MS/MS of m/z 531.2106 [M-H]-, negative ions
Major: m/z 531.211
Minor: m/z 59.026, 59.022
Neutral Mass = 532.2198
Candidate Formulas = C22H40F3N2O3PS2 (+1.6 ppm), C19H30F6N8OS (+2.1 ppm), C29H27F3N6O (-3.7 ppm), C23H35ClF2N6O2S (-3.8 ppm), C22H38F2O10S (+4.7 ppm); 206 CHNOPSFCl formulas within 5 ppm
Formula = C29H27F3N6O
Groups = amide, tertiary amine, benzene ring, piperazine, imidazole, trifluoromethyl, alkyne
Name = Ponatinib
Smiles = Cc1ccc(C(=O)Nc2ccc(CN3CCN(C)CC3)c(C(F)(F)F)c2)cc1C#Cc1cnc2cccnn12
Instrument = Orbitrap ID-X
Collision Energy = NCE 20%
